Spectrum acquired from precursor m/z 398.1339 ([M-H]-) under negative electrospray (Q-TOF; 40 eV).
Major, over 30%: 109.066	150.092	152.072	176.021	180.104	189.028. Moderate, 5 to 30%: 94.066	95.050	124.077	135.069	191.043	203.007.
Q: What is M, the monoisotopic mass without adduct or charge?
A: 399.1406
Q: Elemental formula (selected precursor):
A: C18H19F3N3O4-
Q: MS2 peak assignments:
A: 180.104 C10H14NO2-; 176.021 C6H3F3N2O-; 152.072 C8H10NO2-; 150.092 C9H12NO-; 109.066 C7H9O-
Q: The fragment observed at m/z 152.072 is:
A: C8H10NO2-
Q: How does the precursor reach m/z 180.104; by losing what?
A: C8H5F3N2O2
Q: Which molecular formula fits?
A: C18H20F3N3O4
Q: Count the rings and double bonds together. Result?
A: 9
Q: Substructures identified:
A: methoxy, urea, pyridine, morpholine, furan, trifluoromethyl
Q: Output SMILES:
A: CCc1ccc(C2COCCN2C(=O)Nc2cnc(C(F)(F)F)cc2OC)o1
